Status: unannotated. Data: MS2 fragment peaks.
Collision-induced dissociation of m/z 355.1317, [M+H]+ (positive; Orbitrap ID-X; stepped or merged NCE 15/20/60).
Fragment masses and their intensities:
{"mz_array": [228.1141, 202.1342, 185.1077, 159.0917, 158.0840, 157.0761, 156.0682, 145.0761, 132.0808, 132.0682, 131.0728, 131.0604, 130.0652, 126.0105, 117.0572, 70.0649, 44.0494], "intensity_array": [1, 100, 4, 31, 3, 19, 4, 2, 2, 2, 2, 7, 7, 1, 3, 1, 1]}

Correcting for [M+H]+, the parent compound comes out at 355.1317 - 1.0073 = 354.1244 Da.
Of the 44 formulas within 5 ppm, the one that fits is C19H19ClN4O (-0.9 ppm, RDBE 12).
Consistent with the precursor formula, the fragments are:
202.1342 C12H16N3+, loss of C7H4ClNO
159.0917 C10H11N2+, loss of C9H9ClN2O
157.0761 C10H9N2+, loss of C9H11ClN2O
131.0604 C8H7N2+, loss of C11H13ClN2O
130.0652 C9H8N+, loss of C10H12ClN3O
Product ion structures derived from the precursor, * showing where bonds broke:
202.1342 *N1CCN(c2cccc3[nH]ccc23)CC1
131.0604 *N(*)c1cccc2[nH]ccc12
It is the C19H19ClN4O compound drawn as O=C(Nc1ccc(Cl)cc1)N1CCN(c2cccc3[nH]ccc23)CC1.
